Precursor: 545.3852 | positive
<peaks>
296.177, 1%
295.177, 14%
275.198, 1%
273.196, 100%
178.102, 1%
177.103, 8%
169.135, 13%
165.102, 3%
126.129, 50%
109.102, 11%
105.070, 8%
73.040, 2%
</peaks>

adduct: [2M+H]+
formula: C17H24N2O
smiles: CC(NC(=O)NCCC1=CCCCC1)c1ccccc1
instrument: Bruker timsTOF Pro 2
collision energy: 40 eV
ccs: 245.1
